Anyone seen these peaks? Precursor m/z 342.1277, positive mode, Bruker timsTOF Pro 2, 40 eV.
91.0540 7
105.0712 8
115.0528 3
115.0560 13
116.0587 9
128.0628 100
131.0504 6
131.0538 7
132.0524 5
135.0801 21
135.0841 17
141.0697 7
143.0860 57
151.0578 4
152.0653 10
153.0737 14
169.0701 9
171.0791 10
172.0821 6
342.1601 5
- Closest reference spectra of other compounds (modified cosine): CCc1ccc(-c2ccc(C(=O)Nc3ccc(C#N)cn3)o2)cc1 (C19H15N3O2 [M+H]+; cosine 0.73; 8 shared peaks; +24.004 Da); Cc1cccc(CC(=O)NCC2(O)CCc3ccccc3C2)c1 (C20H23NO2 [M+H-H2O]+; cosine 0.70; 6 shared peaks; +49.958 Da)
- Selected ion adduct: [M+H]+
- Monoisotopic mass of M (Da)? 341.1198
- Which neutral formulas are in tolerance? C15H20FN3O3S (-1.5 ppm), C18H19N3O2S (+1.8 ppm), C9H20ClN7O5 (-3.0 ppm), C15H17F2N3O4 (+5.0 ppm), C15H20F5NS (-9.5 ppm); 64 CHNOPSFCl formulas within 10 ppm
- State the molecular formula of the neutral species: C18H19N3O2S
- To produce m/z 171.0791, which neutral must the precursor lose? C6H9N3OS
- Which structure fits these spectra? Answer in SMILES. c1ccc2oc(C(NC(=O)N(C)Cc3nccs3)C3CC3)cc2c1
